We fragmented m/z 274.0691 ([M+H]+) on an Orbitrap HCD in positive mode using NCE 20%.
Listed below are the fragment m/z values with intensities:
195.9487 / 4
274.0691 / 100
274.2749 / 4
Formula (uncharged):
C12H10F3NO3
